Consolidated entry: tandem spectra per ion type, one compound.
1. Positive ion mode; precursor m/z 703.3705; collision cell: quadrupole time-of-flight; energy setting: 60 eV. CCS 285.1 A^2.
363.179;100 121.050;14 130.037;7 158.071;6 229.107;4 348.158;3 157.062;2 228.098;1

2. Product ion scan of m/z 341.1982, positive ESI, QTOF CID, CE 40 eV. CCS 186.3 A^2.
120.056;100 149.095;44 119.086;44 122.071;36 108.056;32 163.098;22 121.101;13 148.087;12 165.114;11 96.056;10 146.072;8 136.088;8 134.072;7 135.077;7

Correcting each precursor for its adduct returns 340.1906 from 703.3705 as [2M+Na]+; 340.1909 from 341.1982 as [M+H]+.
Formula	C19H24N4O2
Fragments	from the [2M+Na]+ precursor, 363.179 C19H24N4NaO2+; 130.037 C5H5N3Na+
Smiles	Cc1cc(C)c(OCC(=O)N2CCN(c3cnccn3)CC2)c(C)c1
